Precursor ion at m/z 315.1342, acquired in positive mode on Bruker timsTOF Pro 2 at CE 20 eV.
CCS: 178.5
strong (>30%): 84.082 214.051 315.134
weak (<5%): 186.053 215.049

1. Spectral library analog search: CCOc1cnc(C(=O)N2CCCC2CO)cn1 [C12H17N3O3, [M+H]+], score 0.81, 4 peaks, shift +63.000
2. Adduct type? [M+H]+
3. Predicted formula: C17H18N2O4
4. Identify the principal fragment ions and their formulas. 214.051 C12H8NO3+; 186.053 C11H8NO2+; 84.082 C5H10N+
5. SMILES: o1cccc1C(=O)Nc1cccc(C(=O)OCC2CCCN2)c1
